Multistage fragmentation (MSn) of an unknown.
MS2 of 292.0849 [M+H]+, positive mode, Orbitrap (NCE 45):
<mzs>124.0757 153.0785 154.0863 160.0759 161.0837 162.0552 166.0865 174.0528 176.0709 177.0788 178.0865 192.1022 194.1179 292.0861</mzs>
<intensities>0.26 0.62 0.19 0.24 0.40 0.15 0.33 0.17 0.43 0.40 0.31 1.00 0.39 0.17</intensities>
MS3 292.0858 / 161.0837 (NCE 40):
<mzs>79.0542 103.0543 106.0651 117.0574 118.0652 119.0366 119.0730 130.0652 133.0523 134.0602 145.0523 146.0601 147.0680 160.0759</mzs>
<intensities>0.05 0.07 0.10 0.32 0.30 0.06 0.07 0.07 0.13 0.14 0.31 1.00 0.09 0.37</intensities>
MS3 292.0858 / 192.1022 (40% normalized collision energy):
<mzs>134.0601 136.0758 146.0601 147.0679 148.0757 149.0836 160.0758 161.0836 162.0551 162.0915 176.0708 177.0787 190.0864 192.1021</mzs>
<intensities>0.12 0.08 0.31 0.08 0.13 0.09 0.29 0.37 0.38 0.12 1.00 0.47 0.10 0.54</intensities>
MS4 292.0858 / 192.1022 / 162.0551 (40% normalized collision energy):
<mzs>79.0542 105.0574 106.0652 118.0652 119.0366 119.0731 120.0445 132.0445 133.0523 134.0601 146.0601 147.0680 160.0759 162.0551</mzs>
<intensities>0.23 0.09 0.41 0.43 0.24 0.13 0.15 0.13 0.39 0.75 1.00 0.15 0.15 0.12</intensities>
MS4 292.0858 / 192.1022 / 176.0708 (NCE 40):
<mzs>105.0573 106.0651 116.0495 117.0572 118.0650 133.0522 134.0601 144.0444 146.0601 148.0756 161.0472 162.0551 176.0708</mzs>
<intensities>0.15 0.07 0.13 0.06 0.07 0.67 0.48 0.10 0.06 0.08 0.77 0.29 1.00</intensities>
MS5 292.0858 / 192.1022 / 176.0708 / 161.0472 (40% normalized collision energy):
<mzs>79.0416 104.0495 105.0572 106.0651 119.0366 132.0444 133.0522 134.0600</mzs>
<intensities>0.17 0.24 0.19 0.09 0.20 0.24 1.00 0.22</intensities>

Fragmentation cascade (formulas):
C11H18NO6S+, minus CH7O5S gives C10H11NO+
C11H18NO6S+, minus H4O4S gives C11H14NO2+, minus C2H6 gives C9H8NO2+
C11H18NO6S+, minus H4O4S gives C11H14NO2+, minus CH4 gives C10H10NO2+, minus CH3 gives C9H7NO2+
formula: C11H17NO6S
smiles: COc1cc(NCC(O)CS(=O)(=O)O)cc(OC)c1
